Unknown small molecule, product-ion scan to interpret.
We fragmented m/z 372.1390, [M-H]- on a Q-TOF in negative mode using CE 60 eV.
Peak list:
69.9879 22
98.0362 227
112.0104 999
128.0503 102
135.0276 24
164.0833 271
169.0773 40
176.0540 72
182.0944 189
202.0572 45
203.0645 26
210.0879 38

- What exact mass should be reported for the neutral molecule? 373.1460
- Formula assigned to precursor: C19H22N3O3S-
- Main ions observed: 202.0572 C11H10N2S-; 176.0540 C10H10NS-; 112.0104 C4H4N2S-
- Determine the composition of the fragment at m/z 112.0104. C4H4N2S-
- Which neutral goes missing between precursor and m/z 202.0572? C8H12NO3
- Chemical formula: C19H23N3O3S
- rdbe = 10
- Groups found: amide, lactam, alcohol, benzene ring, thiazole
- Connectivity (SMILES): Cc1nc(NC(=O)CN2CCCCC(O)C2=O)sc1Cc1ccccc1
